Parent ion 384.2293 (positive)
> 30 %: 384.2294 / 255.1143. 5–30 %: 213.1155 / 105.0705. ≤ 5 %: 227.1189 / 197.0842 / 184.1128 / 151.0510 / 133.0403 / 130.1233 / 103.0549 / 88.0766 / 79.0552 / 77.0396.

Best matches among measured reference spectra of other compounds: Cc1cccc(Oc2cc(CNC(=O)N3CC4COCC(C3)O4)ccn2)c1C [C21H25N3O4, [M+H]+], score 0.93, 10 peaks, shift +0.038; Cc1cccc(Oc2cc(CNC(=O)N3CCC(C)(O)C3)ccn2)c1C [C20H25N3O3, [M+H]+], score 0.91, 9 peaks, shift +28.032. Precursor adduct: [M+H]+. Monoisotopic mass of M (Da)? 383.2209. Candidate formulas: C19H30FN3O4 (0.0 ppm), C22H29N3O3 (+3.0 ppm), C16H31F2N3O5 (-3.0 ppm), C17H30ClN7O (+5.2 ppm); 46 CHNOPSFCl formulas within 10 ppm. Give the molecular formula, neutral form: C22H29N3O3. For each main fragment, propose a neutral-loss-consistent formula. 255.1143 C15H15N2O2+; 213.1155 C14H15NO+; 105.0705 C8H9+. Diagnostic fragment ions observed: 77.0396 = phenyl. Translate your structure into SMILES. Cc1cccc(Oc2cc(CNC(=O)N3CCC(C)OC(C)C3)ccn2)c1C. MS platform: Bruker timsTOF Pro 2. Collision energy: 20/40/60 eV combined. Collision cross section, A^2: 195.5.
